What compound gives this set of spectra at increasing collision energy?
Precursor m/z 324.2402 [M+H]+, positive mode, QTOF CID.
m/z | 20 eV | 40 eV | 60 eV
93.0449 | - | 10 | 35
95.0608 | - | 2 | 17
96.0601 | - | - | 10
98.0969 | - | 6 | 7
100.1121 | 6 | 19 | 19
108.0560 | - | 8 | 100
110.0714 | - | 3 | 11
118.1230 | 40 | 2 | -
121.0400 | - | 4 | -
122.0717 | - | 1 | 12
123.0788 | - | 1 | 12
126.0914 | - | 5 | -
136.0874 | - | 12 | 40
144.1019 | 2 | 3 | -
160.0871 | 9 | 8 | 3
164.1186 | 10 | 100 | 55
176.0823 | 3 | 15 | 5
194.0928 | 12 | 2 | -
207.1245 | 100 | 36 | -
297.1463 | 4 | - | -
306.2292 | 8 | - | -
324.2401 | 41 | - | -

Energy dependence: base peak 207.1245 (C10H15N4O+) at low CE -> 108.0560 (C5H6N3+) at high CE.
For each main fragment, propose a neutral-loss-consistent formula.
207.1245 C10H15N4O+; 176.0823 C9H10N3O+; 164.1186 C9H14N3+; 136.0874 C7H10N3+; 122.0717 C6H8N3+; 118.1230 C6H16NO+; 110.0714 C5H8N3+; 108.0560 C5H6N3+
What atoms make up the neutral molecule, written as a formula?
C16H29N5O2
Give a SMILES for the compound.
CCN(CC(C)(C)O)C(=O)NC1CCCN(c2cnn(C)c2)C1
Molecule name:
3-ethyl-3-(2-hydroxy-2-methylpropyl)-1-[1-(1-methyl-1H-pyrazol-4-yl)piperidin-3-yl]urea
